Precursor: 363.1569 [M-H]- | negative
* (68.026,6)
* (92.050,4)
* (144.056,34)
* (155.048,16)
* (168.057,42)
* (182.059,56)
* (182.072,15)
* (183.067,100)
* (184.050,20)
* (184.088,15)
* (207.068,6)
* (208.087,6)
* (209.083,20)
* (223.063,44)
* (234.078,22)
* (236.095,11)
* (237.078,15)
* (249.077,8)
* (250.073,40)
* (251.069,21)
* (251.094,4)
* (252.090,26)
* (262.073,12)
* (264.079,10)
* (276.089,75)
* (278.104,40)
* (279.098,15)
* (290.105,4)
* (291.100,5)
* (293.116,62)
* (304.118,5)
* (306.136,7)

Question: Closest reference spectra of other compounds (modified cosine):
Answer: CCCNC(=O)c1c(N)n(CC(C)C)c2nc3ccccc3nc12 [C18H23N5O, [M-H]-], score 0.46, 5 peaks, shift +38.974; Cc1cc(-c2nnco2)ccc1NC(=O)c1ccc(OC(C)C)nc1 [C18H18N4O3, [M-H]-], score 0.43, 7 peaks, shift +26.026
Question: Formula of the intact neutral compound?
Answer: C19H20N6O2
Question: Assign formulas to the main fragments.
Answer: 293.116 C15H13N6O-, 184.050 C10H6N3O-, 183.067 C10H7N4-, 168.057 C10H6N3-, 144.056 C8H6N3-
Question: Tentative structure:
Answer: Cc1nnc(C23CCC2CCN3C(=O)Cc2ccc(-n3cnnc3)cc2)o1
Question: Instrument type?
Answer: Bruker timsTOF Pro 2
Question: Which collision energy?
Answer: 60 eV
Question: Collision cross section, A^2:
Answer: 194.7
